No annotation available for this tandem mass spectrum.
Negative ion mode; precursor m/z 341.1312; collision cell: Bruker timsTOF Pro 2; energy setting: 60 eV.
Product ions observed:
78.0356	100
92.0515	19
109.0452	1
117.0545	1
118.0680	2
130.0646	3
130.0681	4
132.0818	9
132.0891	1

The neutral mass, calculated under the [M-H]- assumption, is 341.1312 + 1.0073 = 342.1385 Da.
Exam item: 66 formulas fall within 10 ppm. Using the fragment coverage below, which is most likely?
C12H19FN8OS -0.5 ppm, 100%
C19H19FN2O3 +1.5 ppm, 100%
C16H20F2N2O4 -1.9 ppm, 100%
C19H19FN2O3 and C16H20F2N2O4 tie on the fragments. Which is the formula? C19H19FN2O3 (+1.5 ppm, RDBE 11).
Reading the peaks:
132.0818 C9H10N-, loss of C10H8FNO3
130.0646 C9H8N-, loss of C10H10FNO3
Best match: 1-[2-(4-fluorophenyl)ethyl]-6-oxo-2-(pyridin-4-yl)piperidine-3-carboxylic acid (C19H19FN2O3), SMILES O=C(O)C1CCC(=O)N(CCc2ccc(F)cc2)C1c1ccncc1
